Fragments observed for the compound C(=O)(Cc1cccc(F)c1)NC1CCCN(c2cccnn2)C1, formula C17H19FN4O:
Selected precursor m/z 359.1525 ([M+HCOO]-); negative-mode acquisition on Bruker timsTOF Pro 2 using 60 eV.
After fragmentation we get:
moz: 82.056 h: 0.024
moz: 89.038 h: 0.354
moz: 109.045 h: 1.000
moz: 299.145 h: 0.024
